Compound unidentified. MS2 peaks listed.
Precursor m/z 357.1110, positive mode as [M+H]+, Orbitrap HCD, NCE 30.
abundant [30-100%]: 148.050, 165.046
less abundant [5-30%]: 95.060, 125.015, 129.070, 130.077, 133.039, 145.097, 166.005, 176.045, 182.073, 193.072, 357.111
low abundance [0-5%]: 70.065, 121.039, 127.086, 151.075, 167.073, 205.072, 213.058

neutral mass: 356.1040
precursor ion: C18H18ClN4O2+
fragments: 176.045 C8H6N3O2+; 165.046 C10H10Cl+; 148.050 C7H6N3O+
diagnostic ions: 125.015 = chlorobenzyl; 70.065 = pyrrolinium (proline/pyrrolidine immonium)
formula: C18H17ClN4O2
rdbe: 12
groups: amide; benzene ring; pyridine; pyrrolidine; aryl chloride
smiles: n1c2ccccn2c(=O)n1CC(=O)N1CCCC1c1ccccc1Cl
